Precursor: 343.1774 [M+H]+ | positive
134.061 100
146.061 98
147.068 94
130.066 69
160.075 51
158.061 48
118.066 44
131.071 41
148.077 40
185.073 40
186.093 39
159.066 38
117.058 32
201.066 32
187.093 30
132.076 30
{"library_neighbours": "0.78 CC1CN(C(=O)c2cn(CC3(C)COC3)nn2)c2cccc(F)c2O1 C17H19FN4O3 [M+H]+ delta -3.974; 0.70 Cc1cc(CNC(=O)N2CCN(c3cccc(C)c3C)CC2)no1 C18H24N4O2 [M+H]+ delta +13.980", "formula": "C18H22N4O3", "fragments": "160.075 C10H10NO+; 158.061 C10H8NO+; 148.077 C9H10NO+; 147.068 C7H7N4+; 146.061 C9H8NO+; 134.061 C8H8NO+; 130.066 C9H8N+; 118.066 C8H8N+", "smiles": "Cc1ccc2c(c1)N(C(=O)c1cn(CC3(C)COC3)nn1)CC(C)O2", "instrument": "Bruker timsTOF Pro 2", "collision_energy": "60 eV", "ccs": "179.1"}
